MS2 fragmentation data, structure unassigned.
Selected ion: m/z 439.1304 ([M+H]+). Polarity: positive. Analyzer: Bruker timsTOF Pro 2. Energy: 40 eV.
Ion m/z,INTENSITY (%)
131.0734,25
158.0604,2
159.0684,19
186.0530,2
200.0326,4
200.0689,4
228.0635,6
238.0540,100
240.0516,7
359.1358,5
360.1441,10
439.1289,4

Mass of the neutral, [M+H]+ basis: 439.1304 - 1.0073 = 438.1231 Da
Elemental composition C21H21F3N2O3S (+1.4 ppm, RDBE 11), picked from 271 formulas within 10 ppm.
Proposed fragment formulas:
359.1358 C20H18F3N2O+, loss of CH4O2S
238.0540 C11H12NO3S+, loss of C10H10F3N
228.0635 C11H9F3NO+, loss of C10H13NO2S
200.0689 C10H9F3N+, loss of C11H13NO3S
200.0326 C9H5F3NO+, loss of C12H17NO2S
159.0684 C10H9NO+, loss of C11H13F3NO2S
131.0734 C9H9N+, loss of C12H13F3NO3S
Assign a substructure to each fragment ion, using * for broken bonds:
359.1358 *N1CCCc2cc(C(=O)N3CCCc4cc(C(F)(F)F)ccc43)ccc21
238.0540 *C(=O)c1ccc2c(c1)CCCN2S(C)(=O)=O
228.0635 *C(=O)N1CCCc2cc(C(F)(F)F)ccc21
200.0689 *N1CCCc2cc(C(F)(F)F)ccc21
In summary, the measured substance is c1cc2c(cc1C(F)(F)F)CCCN2C(=O)c1ccc2c(c1)CCCN2S(C)(=O)=O, of composition C21H21F3N2O3S.
